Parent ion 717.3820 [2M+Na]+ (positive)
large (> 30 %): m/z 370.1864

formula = C17H25N5O3
precursor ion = C34H50N10NaO6+
rdbe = 8
instrument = Bruker timsTOF Pro 2
collision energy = 40 eV
ccs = 272.9
